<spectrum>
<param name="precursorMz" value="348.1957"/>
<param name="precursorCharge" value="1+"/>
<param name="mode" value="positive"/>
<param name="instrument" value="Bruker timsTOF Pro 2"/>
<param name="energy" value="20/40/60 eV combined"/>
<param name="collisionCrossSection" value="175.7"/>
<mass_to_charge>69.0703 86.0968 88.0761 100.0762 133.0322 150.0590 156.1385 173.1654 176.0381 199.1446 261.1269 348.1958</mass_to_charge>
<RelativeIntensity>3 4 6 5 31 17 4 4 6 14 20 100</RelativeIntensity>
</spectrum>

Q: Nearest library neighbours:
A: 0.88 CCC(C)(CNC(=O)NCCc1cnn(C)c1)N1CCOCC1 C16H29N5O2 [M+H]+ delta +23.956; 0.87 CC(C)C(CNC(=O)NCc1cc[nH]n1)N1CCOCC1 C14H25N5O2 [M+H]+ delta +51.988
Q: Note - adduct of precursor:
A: [M+H]+
Q: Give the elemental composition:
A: C15H29N3O4S
Q: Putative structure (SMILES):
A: CC(C)C(CNC(=O)NCC1CCS(=O)(=O)C1)N1CCOCC1
